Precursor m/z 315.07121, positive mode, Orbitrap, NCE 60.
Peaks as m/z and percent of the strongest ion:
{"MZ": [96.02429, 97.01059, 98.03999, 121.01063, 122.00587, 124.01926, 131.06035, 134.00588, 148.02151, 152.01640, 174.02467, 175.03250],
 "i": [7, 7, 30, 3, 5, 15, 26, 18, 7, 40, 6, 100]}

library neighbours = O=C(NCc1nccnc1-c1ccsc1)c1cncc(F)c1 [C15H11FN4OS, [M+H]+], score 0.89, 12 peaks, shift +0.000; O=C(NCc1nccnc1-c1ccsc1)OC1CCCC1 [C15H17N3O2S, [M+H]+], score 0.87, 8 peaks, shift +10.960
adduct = [M+H]+
formula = C15H11FN4OS
fragments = 175.03250 C9H7N2S+, 174.02467 C9H6N2S+, 124.01926 C6H3FNO+, 98.03999 C5H5FN+, 96.02429 C5H3FN+
smiles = O=C(NCc1nccnc1-c1cccs1)c1ccncc1F
